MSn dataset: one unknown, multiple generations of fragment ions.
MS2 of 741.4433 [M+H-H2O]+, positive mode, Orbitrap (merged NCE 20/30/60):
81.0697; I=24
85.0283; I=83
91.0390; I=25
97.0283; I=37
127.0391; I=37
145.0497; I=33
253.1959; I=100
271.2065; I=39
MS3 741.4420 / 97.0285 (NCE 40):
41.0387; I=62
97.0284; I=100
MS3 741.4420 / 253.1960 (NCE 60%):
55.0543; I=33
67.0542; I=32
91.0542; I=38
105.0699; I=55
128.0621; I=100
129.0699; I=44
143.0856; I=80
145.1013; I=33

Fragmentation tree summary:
C39H65O13+, minus C34H60O11 gives C5H5O2+
C39H65O13+, minus C20H40O13 gives C19H25+
FORMULA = C39H66O14
SMILES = C12(C)CCC3C(CCC4CC(OC5OC(CO)C(O)C(O)C5OC5OC(CO)C(O)C(O)C5O)CCC43C)C1C(O)C1OC(O)(CCC(C)C)C(C)C12
NAME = Anemarrhenasaponin I
